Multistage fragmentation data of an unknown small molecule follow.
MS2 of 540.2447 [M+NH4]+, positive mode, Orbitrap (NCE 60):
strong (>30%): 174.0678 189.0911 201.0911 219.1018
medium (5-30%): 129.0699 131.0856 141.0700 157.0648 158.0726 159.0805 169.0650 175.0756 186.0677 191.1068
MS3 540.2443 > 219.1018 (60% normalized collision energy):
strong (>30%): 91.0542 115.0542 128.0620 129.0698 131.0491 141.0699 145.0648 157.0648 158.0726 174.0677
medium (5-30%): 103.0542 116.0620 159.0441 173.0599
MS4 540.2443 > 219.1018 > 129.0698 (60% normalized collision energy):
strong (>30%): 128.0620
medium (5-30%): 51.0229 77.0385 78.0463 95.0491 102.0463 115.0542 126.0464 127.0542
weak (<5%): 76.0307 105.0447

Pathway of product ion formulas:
C26H38NO11+ -(C13H23NO8)-> C13H15O3+ -(C3H6O3)-> C10H9+
formula: C26H34O11
np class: Shikimates and Phenylpropanoids > Lignans
smiles: COc1cc(C2c3cc(O)c(OC)cc3CC(CO)C2COC2OC(CO)C(O)C(O)C2O)ccc1O
name: Isolariciresinol 9'-O-glucoside
